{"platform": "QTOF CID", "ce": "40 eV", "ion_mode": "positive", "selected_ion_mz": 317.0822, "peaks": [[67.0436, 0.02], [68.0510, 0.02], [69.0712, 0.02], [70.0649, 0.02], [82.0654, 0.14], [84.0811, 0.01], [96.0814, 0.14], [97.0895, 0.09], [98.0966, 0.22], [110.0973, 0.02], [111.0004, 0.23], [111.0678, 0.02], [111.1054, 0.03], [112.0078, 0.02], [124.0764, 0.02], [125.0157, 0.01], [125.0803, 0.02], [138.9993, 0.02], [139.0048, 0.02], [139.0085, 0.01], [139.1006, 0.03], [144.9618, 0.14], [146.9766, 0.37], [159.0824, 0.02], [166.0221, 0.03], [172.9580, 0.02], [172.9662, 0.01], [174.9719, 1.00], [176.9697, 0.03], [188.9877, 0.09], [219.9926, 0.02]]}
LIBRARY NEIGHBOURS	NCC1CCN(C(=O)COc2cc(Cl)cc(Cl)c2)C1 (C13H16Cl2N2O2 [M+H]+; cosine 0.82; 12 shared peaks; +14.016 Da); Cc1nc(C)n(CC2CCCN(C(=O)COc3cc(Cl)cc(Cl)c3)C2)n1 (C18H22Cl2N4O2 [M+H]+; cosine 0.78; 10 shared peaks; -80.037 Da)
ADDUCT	[M+H]+
FORMULA	C14H18Cl2N2O2
FRAGMENTS	174.9719 C7H5Cl2O+; 146.9766 C6H5Cl2+; 111.0004 C6H4Cl+; 98.0966 C6H12N+; 96.0814 C6H10N+
SMILES	CC1CC(N)CCN1C(=O)COc1cc(Cl)ccc1Cl
